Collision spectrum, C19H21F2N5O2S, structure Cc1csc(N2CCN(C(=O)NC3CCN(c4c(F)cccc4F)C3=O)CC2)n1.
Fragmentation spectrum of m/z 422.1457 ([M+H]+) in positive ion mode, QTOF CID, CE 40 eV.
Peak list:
mz <- c(114.0378, 115.0337, 140.0302, 141.0488, 142.0474, 167.0643, 168.0604, 184.0910, 186.0872, 196.0576, 210.0701, 212.0676, 239.0631)
intensity <- c(58, 32, 20, 249, 85, 93, 124, 834, 51, 147, 999, 83, 295)
CCS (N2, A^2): 186.7
